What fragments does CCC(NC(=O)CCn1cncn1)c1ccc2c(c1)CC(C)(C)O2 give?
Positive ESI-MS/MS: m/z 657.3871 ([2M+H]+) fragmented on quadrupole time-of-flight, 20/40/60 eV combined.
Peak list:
189.129 40
189.136 6
265.165 9
329.197 100
